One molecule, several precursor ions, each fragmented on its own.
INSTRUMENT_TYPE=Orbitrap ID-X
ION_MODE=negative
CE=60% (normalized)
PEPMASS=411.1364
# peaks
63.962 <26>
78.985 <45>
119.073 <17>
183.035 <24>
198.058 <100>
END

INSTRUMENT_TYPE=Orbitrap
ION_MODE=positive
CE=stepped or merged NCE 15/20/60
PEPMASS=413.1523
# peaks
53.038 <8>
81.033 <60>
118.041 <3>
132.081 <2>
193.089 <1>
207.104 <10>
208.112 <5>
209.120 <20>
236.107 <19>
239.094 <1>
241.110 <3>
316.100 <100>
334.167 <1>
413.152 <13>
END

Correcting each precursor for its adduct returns 412.1437 from 411.1364 as [M-H]-, 412.1450 from 413.1523 as [M+H]+.
Question: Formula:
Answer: C22H24N2O4S
Question: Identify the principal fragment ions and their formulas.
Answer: from the [M-H]- precursor, 198.058 C9H12NO2S-; 183.035 C8H9NO2S-; 119.073 C8H9N-; 78.985 CH3O2S-; 63.962 O2S-
Question: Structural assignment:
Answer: Cc1ccc(N(Cc2ccc(C(=O)NCc3ccco3)cc2)S(C)(=O)=O)cc1C
